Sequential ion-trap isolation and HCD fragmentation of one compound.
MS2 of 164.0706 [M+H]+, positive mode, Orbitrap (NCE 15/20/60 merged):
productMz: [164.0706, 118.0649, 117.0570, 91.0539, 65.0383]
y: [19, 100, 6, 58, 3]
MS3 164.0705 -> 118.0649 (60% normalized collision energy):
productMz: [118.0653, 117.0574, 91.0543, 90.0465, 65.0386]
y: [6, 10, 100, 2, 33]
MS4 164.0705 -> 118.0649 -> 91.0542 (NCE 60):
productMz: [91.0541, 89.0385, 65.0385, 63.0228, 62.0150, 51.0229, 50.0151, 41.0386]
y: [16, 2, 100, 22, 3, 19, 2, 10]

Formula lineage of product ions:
C9H10NO2+ -(CH2O2)-> C8H8N+ -(CHN)-> C7H7+
Formula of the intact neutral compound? C9H9NO2
Assigned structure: O=C(O)C1CNc2ccccc21
What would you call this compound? Indoline-3-carboxylic acid
